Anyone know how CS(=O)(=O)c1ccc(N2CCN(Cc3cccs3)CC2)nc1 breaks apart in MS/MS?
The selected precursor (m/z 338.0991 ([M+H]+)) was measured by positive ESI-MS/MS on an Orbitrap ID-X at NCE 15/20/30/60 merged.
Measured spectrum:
+++, above 30% of base peak: [97.0105 [C5H5S+]]
++, 5-30%: [191.0639, 259.1142 [C14H17N3S+], 338.0993 [C15H20N3O2S2+]]
+, below 5%: [53.0384 [C4H5+], 240.0804 [C10H14N3O2S+]]
